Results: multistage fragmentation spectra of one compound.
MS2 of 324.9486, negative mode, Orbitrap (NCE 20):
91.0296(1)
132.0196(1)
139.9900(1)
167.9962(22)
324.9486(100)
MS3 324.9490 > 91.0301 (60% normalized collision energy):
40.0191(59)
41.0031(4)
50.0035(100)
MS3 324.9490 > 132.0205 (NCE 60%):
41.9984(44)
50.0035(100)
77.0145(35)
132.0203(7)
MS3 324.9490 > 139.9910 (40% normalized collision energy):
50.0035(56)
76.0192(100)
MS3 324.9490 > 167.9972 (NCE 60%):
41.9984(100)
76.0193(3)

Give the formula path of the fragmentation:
C11H7BrClN4O- -(C6H4BrClN2O)-> C5H3N2-
C11H7BrClN4O- -(C5H5BrClN)-> C6H2N3O-
C11H7BrClN4O- -(C5H4BrN)-> C6H3ClN3O-
{"adduct": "[M-H]-", "formula": "C11H8BrClN4O", "smiles": "O=C(NNc1cccc(Cl)n1)c1cncc(Br)c1"}
